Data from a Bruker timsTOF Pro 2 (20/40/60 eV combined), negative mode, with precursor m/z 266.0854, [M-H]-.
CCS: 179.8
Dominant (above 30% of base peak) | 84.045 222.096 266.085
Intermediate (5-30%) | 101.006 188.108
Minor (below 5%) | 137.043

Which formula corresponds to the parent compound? C13H17NO3S. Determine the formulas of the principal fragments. 222.096 C12H16NOS-, 84.045 C4H6NO-. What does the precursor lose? CO2 (carbon dioxide) to 222.096. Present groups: carboxylic acid; amide; thiophene. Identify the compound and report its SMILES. Cc1cc(C(C)NC(=O)C2(C(=O)O)CC2)c(C)s1.
